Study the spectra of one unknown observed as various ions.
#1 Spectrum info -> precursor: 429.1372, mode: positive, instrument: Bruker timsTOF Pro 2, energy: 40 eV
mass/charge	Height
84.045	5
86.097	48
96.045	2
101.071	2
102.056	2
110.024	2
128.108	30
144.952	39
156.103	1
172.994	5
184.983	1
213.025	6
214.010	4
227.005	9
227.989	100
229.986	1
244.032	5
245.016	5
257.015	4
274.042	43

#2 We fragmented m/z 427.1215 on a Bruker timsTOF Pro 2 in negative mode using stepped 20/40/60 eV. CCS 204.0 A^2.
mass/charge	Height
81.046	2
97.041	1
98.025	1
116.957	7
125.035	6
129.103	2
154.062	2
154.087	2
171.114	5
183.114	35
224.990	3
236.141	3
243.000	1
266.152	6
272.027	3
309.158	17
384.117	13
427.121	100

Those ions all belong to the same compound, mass 428.1299 from 429.1372 as [M+H]+; 428.1288 from 427.1215 as [M-H]-.
What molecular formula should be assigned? C18H25ClN4O4S
Assign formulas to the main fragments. from the [M-H]- precursor, 384.117 C17H23ClN3O3S-; 309.158 C14H21N4O4-; 183.114 C9H15N2O2-; 125.035 C5H5N2O2-; 116.957 C4H2ClS-
Output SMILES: CC(=O)NC(C(=O)N1CC(CNC(=O)c2cc(Cl)cs2)(C(N)=O)C1)C(C)(C)C
